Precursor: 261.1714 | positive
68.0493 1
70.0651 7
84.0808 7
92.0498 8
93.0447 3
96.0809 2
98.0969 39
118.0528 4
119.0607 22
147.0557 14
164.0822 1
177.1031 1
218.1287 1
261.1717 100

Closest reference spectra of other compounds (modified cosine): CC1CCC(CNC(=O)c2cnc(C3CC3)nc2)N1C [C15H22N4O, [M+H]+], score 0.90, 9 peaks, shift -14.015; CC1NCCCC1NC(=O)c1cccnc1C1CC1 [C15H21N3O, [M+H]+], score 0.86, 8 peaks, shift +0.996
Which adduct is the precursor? [M+H]+
What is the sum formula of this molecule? C14H20N4O
Write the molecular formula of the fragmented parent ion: C14H21N4O+
Assign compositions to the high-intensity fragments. 147.0557 C8H7N2O+; 119.0607 C7H7N2+; 98.0969 C6H12N+; 92.0498 C6H6N+; 84.0808 C5H10N+
Diagnostic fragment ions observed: 70.0651 = pyrrolinium (proline/pyrrolidine immonium)
Substructures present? amide; tertiary amine; pyrrolidine; pyrimidine
Can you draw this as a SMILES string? CN1CCCC1CNC(=O)c1cnc(C2CC2)nc1
Which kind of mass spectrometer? Bruker timsTOF Pro 2
Collision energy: stepped 20/40/60 eV
Collision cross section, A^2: 167.5
